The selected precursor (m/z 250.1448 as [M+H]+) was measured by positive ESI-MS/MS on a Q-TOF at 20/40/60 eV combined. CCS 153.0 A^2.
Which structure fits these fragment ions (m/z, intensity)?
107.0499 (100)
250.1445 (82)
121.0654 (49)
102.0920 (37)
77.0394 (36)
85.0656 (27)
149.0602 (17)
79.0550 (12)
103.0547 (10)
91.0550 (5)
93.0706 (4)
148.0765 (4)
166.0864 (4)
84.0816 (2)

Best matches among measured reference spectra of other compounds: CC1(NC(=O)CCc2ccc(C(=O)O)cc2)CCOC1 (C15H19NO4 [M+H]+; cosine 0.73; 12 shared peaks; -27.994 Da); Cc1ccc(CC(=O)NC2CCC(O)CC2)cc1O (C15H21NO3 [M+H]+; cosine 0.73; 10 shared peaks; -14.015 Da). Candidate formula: C14H19NO3. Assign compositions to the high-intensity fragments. 149.0602 C9H9O2+, 121.0654 C8H9O+, 107.0499 C7H7O+, 103.0547 C8H7+, 102.0920 C5H12NO+, 85.0656 C5H9O+, 79.0550 C6H7+, 77.0394 C6H5+. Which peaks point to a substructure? 91.0550 = benzyl/tropylium, 77.0394 = phenyl. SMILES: CC1(NC(=O)CCc2ccccc2O)CCOC1.
